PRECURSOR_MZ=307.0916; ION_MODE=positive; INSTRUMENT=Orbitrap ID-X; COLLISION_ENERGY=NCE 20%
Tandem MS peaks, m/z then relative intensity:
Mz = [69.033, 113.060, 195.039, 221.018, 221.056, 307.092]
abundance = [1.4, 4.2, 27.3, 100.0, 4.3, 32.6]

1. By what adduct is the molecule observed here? [M+H]+
2. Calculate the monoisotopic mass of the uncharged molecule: 306.0838
3. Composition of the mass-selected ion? C15H16FN2O2S+
4. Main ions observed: 221.056 C11H10FN2S+, 221.018 C10H6FN2OS+, 195.039 C9H8FN2S+, 113.060 C6H9O2+
5. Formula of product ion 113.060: C6H9O2+
6. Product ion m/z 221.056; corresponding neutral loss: C4H6O2
7. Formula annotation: C15H15FN2O2S
8. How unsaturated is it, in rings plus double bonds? 9
9. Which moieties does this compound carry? amide; benzene ring; thiazole; aryl fluoride
10. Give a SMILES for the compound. CC1OCCC1C(=O)Nc1ncc(-c2ccc(F)cc2)s1
11. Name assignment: N-[5-(4-fluorophenyl)-1,3-thiazol-2-yl]-2-methyloxolane-3-carboxamide
